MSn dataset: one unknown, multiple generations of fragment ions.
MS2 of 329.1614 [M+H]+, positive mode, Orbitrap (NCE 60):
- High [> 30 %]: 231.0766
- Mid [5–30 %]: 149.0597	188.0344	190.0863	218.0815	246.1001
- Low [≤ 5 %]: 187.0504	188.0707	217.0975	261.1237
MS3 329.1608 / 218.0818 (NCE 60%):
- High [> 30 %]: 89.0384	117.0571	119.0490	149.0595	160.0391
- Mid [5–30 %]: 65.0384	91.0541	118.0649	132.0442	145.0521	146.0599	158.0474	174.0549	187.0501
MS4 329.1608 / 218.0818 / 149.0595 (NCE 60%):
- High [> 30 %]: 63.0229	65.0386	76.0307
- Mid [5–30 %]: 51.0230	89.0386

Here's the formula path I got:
C17H21N4O3+, minus C5H9N3 gives C12H12NO3+
1. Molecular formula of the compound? C17H20N4O3
2. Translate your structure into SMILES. COc1ccc(OC)c2c1cc(C(=O)NCCn1ccnc1)n2C
